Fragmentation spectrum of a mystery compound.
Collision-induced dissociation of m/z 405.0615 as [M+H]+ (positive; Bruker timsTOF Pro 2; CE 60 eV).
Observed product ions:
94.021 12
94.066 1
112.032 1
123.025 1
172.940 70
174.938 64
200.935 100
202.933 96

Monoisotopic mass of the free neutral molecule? 404.0536. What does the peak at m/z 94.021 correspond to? C6H3F+. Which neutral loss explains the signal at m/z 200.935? C12H16N2O. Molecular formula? C19H18BrFN2O2. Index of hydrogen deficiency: 11. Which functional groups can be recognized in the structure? amide, benzene ring, piperidine, aryl fluoride, aryl bromide. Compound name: 1-(2-bromo-5-fluorobenzoyl)-N-phenylpiperidine-4-carboxamide. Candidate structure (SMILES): O=C(Nc1ccccc1)C1CCN(C(=O)c2cc(F)ccc2Br)CC1.
